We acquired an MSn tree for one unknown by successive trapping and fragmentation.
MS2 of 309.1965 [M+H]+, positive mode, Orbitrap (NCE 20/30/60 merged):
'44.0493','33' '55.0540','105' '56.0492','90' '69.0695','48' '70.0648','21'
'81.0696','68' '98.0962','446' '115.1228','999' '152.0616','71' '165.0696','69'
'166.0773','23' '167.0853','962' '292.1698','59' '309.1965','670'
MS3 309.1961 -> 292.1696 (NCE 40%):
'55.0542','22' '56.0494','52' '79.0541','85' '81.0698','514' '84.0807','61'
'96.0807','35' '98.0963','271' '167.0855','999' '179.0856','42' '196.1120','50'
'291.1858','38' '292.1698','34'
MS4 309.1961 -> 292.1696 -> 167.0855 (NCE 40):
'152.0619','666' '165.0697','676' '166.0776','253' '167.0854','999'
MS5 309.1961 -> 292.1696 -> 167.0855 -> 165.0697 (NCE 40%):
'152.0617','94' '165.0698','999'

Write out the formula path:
C20H25N2O+ -(H3N)-> C20H22NO+ -(C7H11NO)-> C13H11+ -(H2)-> C13H9+
So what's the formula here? C20H24N2O. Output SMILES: CC1CC(CN)CN1C(=O)Cc1ccc(-c2ccccc2)cc1.
